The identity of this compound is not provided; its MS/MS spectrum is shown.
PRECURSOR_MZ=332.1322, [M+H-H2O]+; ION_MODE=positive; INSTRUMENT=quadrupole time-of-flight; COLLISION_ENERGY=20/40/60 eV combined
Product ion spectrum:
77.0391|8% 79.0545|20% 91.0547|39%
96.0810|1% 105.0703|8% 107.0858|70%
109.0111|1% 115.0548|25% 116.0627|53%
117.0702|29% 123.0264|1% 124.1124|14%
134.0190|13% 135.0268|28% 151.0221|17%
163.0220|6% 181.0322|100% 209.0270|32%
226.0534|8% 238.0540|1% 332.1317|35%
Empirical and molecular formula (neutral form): C18H23NO4S. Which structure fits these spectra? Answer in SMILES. C(=O)(NCC1(C2(O)CCC2)CC1)C1CCS(=O)(=O)c2ccccc21.
